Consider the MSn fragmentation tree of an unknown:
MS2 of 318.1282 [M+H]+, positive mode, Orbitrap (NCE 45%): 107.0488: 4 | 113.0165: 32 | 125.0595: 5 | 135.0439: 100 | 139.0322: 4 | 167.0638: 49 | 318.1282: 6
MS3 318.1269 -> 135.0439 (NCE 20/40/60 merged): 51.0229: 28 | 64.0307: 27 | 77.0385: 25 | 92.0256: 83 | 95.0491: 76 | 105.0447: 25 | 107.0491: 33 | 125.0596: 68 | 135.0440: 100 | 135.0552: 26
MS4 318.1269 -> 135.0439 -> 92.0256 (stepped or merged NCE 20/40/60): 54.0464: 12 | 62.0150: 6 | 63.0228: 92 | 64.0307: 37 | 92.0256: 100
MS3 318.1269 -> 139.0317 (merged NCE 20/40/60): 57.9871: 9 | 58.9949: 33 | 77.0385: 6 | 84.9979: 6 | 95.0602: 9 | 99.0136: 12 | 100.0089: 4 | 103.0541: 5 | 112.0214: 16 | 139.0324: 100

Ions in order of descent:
C16H20N3O2S+ -(C8H13N3S)-> C8H7O2+ -(C2H3O)-> C6H4O+
C16H20N3O2S+ -(C10H13NO2)-> C6H7N2S+
Formula	C16H19N3O2S
Smiles	COc1cccc(C(=O)NCC2CCCN2c2nccs2)c1
